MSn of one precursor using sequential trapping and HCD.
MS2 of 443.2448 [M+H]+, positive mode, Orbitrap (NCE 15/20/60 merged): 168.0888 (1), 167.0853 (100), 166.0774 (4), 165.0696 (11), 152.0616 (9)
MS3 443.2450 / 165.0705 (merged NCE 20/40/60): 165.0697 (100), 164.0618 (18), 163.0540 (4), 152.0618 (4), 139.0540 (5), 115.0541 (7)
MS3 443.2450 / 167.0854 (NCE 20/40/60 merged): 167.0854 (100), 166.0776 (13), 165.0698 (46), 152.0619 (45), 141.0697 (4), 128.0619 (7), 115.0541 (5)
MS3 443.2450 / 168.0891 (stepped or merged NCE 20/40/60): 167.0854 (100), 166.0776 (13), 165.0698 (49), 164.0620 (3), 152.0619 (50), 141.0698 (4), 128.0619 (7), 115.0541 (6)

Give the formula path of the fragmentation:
C27H31N4O2+, minus C14H22N4O2 gives C13H9+
C27H31N4O2+, minus C14H20N4O2 gives C13H11+
Anyone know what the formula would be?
C27H30N4O2
Annotated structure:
O=C(c1cc(C2CCOCC2)ncn1)N1CCN(C(c2ccccc2)c2ccccc2)CC1
